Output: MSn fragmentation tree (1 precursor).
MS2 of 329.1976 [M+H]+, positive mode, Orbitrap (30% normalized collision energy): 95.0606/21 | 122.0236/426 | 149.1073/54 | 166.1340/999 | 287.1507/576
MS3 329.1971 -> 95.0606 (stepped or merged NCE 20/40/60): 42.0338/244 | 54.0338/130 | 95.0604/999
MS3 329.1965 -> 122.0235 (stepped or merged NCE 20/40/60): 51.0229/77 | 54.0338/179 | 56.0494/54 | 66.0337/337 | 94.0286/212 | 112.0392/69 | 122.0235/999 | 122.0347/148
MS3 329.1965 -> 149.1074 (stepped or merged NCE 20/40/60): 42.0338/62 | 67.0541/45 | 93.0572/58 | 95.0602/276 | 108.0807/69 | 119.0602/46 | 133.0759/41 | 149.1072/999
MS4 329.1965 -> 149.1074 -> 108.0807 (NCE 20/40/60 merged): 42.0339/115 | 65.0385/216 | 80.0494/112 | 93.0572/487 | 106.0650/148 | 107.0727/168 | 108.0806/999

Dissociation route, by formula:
C18H25N4O2+ -(C13H18N2O2)-> C5H7N2+
C18H25N4O2+ -(C12H21N3)-> C6H4NO2+
C18H25N4O2+ -(C9H12N2O2)-> C9H13N2+ -(C2H3N)-> C7H10N+
- Identify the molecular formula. C18H24N4O2
- Predicted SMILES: CC(C)Oc1ccc(C(=O)N2CCCC(c3cnn(C)c3)C2)cn1
